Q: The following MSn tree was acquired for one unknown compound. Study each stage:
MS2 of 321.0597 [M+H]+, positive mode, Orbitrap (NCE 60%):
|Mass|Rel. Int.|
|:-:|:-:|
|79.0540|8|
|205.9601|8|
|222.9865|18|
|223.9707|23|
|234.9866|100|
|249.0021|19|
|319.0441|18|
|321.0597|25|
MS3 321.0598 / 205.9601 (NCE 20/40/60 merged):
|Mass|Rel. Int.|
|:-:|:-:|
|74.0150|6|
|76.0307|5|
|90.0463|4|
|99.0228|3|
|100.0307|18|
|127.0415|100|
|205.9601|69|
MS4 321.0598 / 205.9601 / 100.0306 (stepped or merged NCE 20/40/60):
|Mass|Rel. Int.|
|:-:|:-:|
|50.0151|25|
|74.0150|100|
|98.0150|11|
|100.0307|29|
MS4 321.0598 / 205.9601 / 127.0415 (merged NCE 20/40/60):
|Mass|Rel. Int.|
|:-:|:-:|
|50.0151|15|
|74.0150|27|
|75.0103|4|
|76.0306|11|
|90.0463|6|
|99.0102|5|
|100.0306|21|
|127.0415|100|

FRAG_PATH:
C15H18BrN2O+, minus C6H13NO gives C9H5BrN+, minus Br gives C9H5N+
- Molecular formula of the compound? C15H17BrN2O
- Suggested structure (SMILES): OCC1CCN(c2ccc3ccc(Br)cc3n2)CC1
